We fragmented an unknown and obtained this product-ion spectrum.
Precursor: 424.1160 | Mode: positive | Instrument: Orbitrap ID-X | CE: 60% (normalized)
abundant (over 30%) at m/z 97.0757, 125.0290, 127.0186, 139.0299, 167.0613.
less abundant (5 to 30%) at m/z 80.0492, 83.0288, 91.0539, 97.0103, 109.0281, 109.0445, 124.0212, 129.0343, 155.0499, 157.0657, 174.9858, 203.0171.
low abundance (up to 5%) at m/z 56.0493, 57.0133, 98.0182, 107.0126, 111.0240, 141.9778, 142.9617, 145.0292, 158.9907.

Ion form [M+H]+; neutral M computed as 424.1160 - 1.0073 = 423.1087.
The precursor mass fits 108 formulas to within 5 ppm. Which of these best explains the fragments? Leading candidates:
C19H22FN3O3S2 +0.1 ppm, 100%
C12H22N7O6PS -0.6 ppm, 95%
C13H22ClN7O5S -1.0 ppm, 95%
C14H25F3NO6PS -1.2 ppm, 80%
C17H24F2NO5PS +1.5 ppm, 80%
Peak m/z 83.0288 is consistent with C5H4F+, a subformula of C19H22FN3O3S2 but not of C12H22N7O6PS.
Taking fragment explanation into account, C19H22FN3O3S2 ranks highest (+0.1 ppm; RDBE 10).
My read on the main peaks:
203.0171 C8H8FO3S+, loss of C11H15N3S
174.9858 C6H4FO3S+, loss of C13H19N3S
125.0290 C6H7NS+, loss of C13H16FN2O3S
124.0212 C6H6NS+, loss of C13H17FN2O3S
109.0445 C7H6F+, loss of C12H17N3O3S2; fluorobenzyl
97.0757 C5H9N2+, loss of C14H14FNO3S2
91.0539 C7H7+, loss of C12H16FN3O3S2
83.0288 C5H4F+, loss of C14H19N3O3S2
80.0492 C5H6N+, loss of C14H17FN2O3S2
Product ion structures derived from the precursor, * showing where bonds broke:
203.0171 *S(=O)(=O)c1ccc(OCC)c(F)c1
174.9858 *Oc1ccc(S(*)(=O)=O)cc1F
125.0290 *NCC(*)c1ccsc1
124.0212 *NCC(*)c1ccsc1
Correct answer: CCOc1ccc(S(=O)(=O)NCC(c2ccsc2)n2nc(C)cc2C)cc1F with formula C19H22FN3O3S2
